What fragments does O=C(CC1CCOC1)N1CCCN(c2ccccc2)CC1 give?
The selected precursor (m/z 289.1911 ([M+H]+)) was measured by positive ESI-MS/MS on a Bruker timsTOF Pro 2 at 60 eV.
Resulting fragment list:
106.065:1.00 C7H8N+
120.081:0.64 C8H10N+
69.034:0.48 C4H5O+
77.039:0.39 C6H5+
118.065:0.23 C8H8N+
134.097:0.18 C9H12N+
104.050:0.14 C7H6N+
79.054:0.14 C6H7+
132.081:0.14 C9H10N+
117.058:0.10 C8H7N+
91.055:0.07 C7H7+
103.054:0.06 C8H7+
Collision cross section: 162.9
